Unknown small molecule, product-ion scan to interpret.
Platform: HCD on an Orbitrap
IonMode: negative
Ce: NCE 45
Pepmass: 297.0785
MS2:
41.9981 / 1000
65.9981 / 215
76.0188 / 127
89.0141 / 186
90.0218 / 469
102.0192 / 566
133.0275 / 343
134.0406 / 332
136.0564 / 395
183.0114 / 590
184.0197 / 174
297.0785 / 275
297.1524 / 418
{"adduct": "[M-H]-", "neutral_mass": "298.0866", "precursor_ion": "C15H10FN4O2-", "fragments": "136.0564 C8H7FN-, 134.0406 C8H5FN-, 133.0275 C6H3N3O-, 41.9981 CNO-", "diagnostic_ions": "41.9981 = cyanate", "formula": "C15H11FN4O2", "smiles": "C1Cc2cc(F)ccc2N1C(=O)c1ccc2n[nH]c(=O)n2c1"}
